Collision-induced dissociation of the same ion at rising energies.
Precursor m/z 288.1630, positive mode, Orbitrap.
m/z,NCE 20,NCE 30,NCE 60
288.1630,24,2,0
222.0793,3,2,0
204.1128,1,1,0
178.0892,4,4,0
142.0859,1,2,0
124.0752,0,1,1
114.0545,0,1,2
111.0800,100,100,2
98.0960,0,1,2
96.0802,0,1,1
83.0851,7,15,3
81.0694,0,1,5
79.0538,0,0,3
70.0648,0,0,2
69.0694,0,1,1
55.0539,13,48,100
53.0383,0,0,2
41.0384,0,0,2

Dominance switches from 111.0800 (C7H11O+) to 55.0539 (C4H7+) across the collision energy range.
Ion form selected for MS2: [M+H]+
Which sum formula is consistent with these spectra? C14H25NO3S
What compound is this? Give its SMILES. CCCC1(C(=O)N2CCCC(S(C)(=O)=O)CC2)CC1
